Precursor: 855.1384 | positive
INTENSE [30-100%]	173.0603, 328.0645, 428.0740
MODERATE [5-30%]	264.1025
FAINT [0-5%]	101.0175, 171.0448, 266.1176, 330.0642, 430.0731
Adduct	[2M+H]+
Formula	C20H17N3O4S2
Fragments	266.1176 C17H16NO2+, 264.1025 C17H14NO2+, 101.0175 C3H5N2S+
Rdbe	14
Smiles	CCc1oc2ccccc2c1C(=O)Nc1ccc(S(=O)(=O)Nc2nccs2)cc1
Name	2-ethyl-N-{4-[(1,3-thiazol-2-yl)sulfamoyl]phenyl}-1-benzofuran-3-carboxamide
Instrument	Bruker timsTOF Pro 2
Collision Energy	60 eV
Ccs	278.2
